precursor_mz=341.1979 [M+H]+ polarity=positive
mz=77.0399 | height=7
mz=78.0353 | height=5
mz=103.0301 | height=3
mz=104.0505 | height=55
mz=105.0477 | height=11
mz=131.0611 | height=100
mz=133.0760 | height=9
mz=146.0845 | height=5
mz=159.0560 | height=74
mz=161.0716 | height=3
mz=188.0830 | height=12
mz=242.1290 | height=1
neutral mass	340.1899
candidate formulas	C19H24N4O2 (+2.1 ppm), C14H30FN2O4P (-6.2 ppm), C12H21FN10O (+6.6 ppm); 39 CHNOPSFCl formulas within 10 ppm
formula	C19H24N4O2
fragments	188.0830 C10H10N3O+; 159.0560 C9H7N2O+; 133.0760 C8H9N2+; 131.0611 C8H7N2+; 104.0505 C7H6N+
smiles	Cc1cn2ccc(C(=O)N3CCCC(C(=O)NCC4CC4)C3)cc2n1
name	N-(cyclopropylmethyl)-1-{2-methylimidazo[1,2-a]pyridine-7-carbonyl}piperidine-3-carboxamide
instrument	Bruker timsTOF Pro 2
collision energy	60 eV
ccs	188.8
